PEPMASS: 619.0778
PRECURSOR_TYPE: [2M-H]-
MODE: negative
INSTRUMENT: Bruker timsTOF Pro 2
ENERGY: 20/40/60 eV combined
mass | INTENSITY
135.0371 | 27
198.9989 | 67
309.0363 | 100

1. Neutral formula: C13H11FN2O4S
